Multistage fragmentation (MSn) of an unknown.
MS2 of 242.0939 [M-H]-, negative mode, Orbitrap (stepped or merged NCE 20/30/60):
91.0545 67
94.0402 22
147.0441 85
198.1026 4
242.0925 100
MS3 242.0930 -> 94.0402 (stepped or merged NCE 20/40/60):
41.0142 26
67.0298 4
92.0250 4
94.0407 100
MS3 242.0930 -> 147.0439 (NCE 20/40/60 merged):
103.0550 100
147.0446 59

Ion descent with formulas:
C13H12N3O2- -(C9H8O2)-> C4H4N3-
C13H12N3O2- -(C6H7O)-> C7H5N3O-
1. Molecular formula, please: C13H13N3O2
2. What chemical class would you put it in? Carboxylic acids and derivatives / Amino acids, peptides, and analogues
3. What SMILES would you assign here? O=C(O)C(Cc1ccccc1)Nc1ncccn1
4. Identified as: (2S)-3-phenyl-2-[(pyrimidin-2-yl)amino]propanoic acid
